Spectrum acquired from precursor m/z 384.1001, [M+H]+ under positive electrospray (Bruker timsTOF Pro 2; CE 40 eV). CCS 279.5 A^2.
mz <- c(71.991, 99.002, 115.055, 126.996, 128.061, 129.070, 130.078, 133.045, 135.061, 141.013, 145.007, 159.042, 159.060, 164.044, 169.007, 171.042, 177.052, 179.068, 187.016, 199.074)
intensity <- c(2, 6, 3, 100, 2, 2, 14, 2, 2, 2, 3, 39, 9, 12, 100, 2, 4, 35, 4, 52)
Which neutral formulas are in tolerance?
C12H19F6N3S2 (+1.0 ppm), C17H16F3N3O2S (+3.4 ppm), C11H19Cl2F4N5O (+6.6 ppm); 154 CHNOPSFCl formulas within 10 ppm
Give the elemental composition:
C17H16F3N3O2S
Top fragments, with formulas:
199.074 C11H10F3+; 169.007 C6H5N2O2S+; 159.042 C8H6F3+; 126.996 C4H3N2OS+
Structure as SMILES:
CC(=O)Nc1nc(C(=O)NC2CC(c3ccc(C(F)(F)F)cc3)C2)cs1
